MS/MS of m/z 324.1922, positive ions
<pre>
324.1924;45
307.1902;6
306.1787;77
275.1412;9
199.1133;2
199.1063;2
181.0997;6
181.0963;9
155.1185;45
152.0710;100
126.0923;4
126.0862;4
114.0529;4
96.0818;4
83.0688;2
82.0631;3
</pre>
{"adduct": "[M+H]+", "formula": "C16H25N3O4", "precursor_ion": "C16H26N3O4+", "groups": "amide; alcohol; piperidine", "smiles": "CNC(=O)CC1(O)CCCN(C(=O)c2c(C)noc2C(C)C)C1", "instrument": "Bruker timsTOF Pro 2", "collision_energy": "20 eV", "ccs": "175.3"}
